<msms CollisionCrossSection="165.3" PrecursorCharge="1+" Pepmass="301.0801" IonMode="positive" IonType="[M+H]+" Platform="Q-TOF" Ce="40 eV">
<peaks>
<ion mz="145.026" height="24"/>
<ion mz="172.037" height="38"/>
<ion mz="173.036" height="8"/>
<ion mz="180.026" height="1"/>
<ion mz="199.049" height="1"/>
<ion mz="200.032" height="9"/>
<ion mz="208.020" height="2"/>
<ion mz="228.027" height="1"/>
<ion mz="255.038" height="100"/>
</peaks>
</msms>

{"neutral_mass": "300.0722", "precursor_ion": "C13H12F3N2O3+", "fragments": "255.038 C11H6F3N2O2+, 145.026 C7H4F3+", "neutral_losses": "C2H6O (ethanol) to 255.038", "formula": "C13H11F3N2O3", "rdbe": "8", "groups": "ester; phenol; benzene ring; pyrazole; trifluoromethyl", "smiles": "c1(O)cn(-c2cccc(C(F)(F)F)c2)nc1C(=O)OCC"}
